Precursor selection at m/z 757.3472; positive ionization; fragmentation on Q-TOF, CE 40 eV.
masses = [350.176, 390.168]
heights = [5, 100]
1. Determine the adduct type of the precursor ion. [2M+Na]+
2. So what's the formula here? C22H25NO4
3. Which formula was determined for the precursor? C44H50N2NaO8+
4. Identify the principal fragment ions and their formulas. 390.168 C22H25NNaO4+, 350.176 C22H24NO3+
5. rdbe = 11
6. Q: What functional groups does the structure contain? amide; phenol; benzene ring
7. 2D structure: CC1CCN(C(=O)c2ccc(OC3CCOCC3)cc2)c2c(O)cccc21
